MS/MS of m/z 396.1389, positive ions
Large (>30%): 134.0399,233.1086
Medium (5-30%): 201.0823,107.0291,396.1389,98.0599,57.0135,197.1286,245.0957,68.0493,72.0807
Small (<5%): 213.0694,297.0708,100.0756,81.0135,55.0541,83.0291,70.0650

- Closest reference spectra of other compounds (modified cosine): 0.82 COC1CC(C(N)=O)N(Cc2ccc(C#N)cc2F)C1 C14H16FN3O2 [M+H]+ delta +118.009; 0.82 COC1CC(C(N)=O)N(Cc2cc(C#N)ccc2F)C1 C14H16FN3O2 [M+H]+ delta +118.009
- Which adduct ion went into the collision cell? [M+H]+
- Determine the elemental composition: C18H22FN3O4S
- Note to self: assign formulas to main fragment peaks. 245.0957 C10H17N2O3S+, 213.0694 C9H13N2O2S+, 197.1286 C10H17N2O2+, 134.0399 C8H5FN+, 107.0291 C7H4F+, 98.0599 C5H8NO+, 72.0807 C4H10N+, 68.0493 C4H6N+
- SMILES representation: COC1CC(C(=O)N2CCCC2)N(S(=O)(=O)Cc2cc(C#N)ccc2F)C1
- Instrument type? Orbitrap ID-X, MSn scans merged into one pseudo-MS2
- Energy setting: stepped or merged NCE 20/30/40/60
